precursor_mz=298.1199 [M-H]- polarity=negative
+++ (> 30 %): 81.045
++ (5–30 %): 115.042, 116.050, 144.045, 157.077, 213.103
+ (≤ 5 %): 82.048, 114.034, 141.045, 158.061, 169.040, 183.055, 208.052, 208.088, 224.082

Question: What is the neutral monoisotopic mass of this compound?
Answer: 299.1270
Question: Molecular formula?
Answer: C16H17N3O3
Question: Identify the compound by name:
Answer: 1-[3-(3-methyl-1H-pyrazol-1-yl)benzoyl]pyrrolidine-2-carboxylic acid
Question: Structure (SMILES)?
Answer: Cc1ccn(-c2cccc(C(=O)N3CCCC3C(=O)O)c2)n1
Question: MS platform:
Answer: Bruker timsTOF Pro 2
Question: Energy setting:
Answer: 60 eV
Question: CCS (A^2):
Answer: 173.5
